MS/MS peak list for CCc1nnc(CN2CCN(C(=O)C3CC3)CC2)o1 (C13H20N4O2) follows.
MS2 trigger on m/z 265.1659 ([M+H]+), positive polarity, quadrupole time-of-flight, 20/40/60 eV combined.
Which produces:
69.0338	7
70.0654	3
99.0926	36
112.0766	6
138.0918	4
167.1187	100
265.1650	2
CCS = 164.8
